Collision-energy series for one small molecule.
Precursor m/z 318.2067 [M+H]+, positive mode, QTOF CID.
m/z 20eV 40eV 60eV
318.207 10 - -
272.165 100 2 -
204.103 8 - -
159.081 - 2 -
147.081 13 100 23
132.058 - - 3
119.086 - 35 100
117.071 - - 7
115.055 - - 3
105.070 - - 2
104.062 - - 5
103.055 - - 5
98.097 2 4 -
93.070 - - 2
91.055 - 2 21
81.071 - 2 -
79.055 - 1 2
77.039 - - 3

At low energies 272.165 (C17H22NO2+) dominates the spectrum; 119.086 (C9H11+) does so at high energies.
{"fragments": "272.165 C17H22NO2+; 147.081 C10H11O+; 119.086 C9H11+; 91.055 C7H7+", "formula": "C19H27NO3", "smiles": "CCOC1(C)CCN(C(=O)C2COc3cc(C)c(C)cc32)CC1", "name": "1-(5,6-dimethyl-2,3-dihydro-1-benzofuran-3-carbonyl)-4-ethoxy-4-methylpiperidine"}
